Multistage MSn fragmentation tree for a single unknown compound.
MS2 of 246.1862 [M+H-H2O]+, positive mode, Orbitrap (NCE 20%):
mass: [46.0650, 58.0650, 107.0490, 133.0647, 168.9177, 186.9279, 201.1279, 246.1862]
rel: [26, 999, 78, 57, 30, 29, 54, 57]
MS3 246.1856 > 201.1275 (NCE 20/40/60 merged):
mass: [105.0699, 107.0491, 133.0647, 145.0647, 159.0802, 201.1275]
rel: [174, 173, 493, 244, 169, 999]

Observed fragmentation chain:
C16H24NO+ -(C2H7N)-> C14H17O+
formula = C16H25NO2
class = Organooxygen compounds / Alcohols and polyols
name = Desvenlafaxine
smiles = c1cc(C(CN(C)C)C2(O)CCCCC2)ccc1O
